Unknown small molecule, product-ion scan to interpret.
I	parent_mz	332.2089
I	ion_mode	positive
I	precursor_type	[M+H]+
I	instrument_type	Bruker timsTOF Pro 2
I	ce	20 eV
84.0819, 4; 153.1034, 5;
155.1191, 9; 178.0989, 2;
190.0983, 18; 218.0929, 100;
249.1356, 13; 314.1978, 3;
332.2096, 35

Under [M+H]+, neutral M equals 332.2089 - 1.0073 = 331.2016 Da.
We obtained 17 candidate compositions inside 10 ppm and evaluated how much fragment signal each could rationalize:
C12H28F3N5S -0.4 ppm, 79%
C17H25N5O2 +2.4 ppm, 100%
C12H26ClN9 +5.0 ppm, 90%
C17H25N5O2 explains m/z 155.1191 as C8H15N2O+, a fragment for which C12H26ClN9 has no subformula.
Scoring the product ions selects C17H25N5O2 (mass error +2.4 ppm, RDBE 8).
What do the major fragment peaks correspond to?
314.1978 C17H24N5O+, loss of water (H2O)
249.1356 C12H17N4O2+, loss of C5H9N
218.0929 C11H12N3O2+, loss of C6H14N2
190.0983 C10H12N3O+, loss of C7H14N2O
155.1191 C8H15N2O+, loss of C9H11N3O
153.1034 C8H13N2O+, loss of C9H13N3O
84.0819 C5H10N+, loss of C12H16N4O2; tetrahydropyridinium (piperidine type)
Result: N-methyl-N-(piperidin-4-yl)-2-({1,4,6-trimethyl-1H-pyrazolo[3,4-b]pyridin-3-yl}oxy)acetamide | C17H25N5O2 | Cc1cc(C)c2c(OCC(=O)N(C)C3CCNCC3)nn(C)c2n1
